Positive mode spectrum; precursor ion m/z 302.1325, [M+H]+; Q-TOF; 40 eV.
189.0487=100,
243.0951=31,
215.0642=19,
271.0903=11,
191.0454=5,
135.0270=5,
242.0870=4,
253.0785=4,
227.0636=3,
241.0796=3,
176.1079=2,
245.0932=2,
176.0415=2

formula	C16H19N3OS
fragments	271.0903 C15H15N2OS+; 253.0785 C15H13N2S+; 243.0951 C14H15N2S+; 242.0870 C14H14N2S+; 215.0642 C12H11N2S+; 189.0487 C10H9N2S+
neutral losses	CH5N (methylamine) to 271.0903
rdbe	9
smiles	CNC(=O)C1CCN(c2ncc(-c3ccccc3)s2)CC1
name	N-methyl-1-(5-phenyl-1,3-thiazol-2-yl)piperidine-4-carboxamide
